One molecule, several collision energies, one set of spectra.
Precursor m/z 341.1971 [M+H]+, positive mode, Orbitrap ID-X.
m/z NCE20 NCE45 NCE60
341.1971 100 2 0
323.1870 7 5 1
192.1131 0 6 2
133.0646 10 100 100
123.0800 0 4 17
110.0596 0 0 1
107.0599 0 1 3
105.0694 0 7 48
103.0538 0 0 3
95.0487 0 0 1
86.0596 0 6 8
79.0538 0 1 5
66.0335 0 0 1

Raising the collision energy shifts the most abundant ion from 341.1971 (C19H25N4O2+) to 133.0646 (C9H9O+).
Top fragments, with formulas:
133.0646 C9H9O+; 105.0694 C8H9+
So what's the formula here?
C19H24N4O2
Annotated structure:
Cc1ccc(C)c(C(=O)NCc2nc(C)cc(N3CCOCC3)n2)c1
